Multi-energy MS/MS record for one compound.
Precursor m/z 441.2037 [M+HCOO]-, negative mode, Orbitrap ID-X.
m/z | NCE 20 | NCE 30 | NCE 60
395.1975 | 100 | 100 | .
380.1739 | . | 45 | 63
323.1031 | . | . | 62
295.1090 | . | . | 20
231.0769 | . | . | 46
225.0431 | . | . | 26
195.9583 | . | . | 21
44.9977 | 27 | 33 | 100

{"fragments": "395.1975 C23H27N2O4-; 380.1739 C22H24N2O4-; 323.1031 C18H15N2O4-; 295.1090 C17H15N2O3-; 231.0769 C12H11N2O3-", "formula": "C23H28N2O4", "smiles": "CCCCOc1ccc(C(=O)Nc2ccc(OC)c(N3CCCCC3=O)c2)cc1"}
